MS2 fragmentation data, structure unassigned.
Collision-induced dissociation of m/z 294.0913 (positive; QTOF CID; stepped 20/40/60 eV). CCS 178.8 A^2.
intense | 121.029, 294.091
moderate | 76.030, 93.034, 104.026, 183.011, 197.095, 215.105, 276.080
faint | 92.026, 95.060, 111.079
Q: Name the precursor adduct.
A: [M+H]+
Q: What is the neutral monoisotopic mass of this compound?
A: 293.0834
Q: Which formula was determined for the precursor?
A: C13H16N3O3S+
Q: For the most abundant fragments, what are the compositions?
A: 276.080 C13H14N3O2S+, 215.105 C12H13N3O+, 183.011 C8H7O3S+, 104.026 C5H2N3+, 76.030 C6H4+
Q: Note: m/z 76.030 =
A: C6H4+
Q: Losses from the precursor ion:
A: H2O (water) to 276.080
Q: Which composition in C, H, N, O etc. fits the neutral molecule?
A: C13H15N3O3S
Q: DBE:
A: 8
Q: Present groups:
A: amide; benzene ring; pyrazole
Q: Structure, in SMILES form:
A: Cc1nn(C)cc1NC(=O)c1ccc(S(C)(=O)=O)cc1
